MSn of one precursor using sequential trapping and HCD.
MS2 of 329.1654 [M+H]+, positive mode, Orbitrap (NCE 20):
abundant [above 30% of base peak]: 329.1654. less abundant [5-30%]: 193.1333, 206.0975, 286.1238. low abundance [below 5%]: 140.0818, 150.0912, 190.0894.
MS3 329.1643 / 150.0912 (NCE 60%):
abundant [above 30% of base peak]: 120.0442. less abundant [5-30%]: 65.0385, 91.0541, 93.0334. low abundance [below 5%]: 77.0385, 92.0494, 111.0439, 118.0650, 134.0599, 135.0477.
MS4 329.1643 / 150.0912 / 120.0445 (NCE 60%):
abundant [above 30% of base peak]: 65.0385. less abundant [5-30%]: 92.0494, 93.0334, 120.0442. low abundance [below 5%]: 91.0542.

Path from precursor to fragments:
C19H22FN2O2+, minus C10H10FNO gives C9H12NO+, minus C2H6 gives C7H6NO+
From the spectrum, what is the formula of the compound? C19H21FN2O2. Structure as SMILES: COc1ccccc1N1CCN(C(=O)Cc2cccc(F)c2)CC1.
